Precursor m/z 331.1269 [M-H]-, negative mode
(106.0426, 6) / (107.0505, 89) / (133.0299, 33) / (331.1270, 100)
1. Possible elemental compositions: C19H22FO2P (+0.1 ppm), C18H18F2N2O2 (+1.6 ppm), C18H21FN2OS (-5.1 ppm); 60 CHNOPSFCl formulas within 10 ppm
2. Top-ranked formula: C18H18F2N2O2
3. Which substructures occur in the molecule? amide; phenol; aniline nitrogen; benzene ring; pyrrolidine; aryl fluoride
4. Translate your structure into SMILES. O=C(Cc1ccccc1O)NC1CCN(c2ccc(F)cc2F)C1
5. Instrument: Bruker timsTOF Pro 2
6. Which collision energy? 20/40/60 eV combined
7. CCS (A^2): 174.9
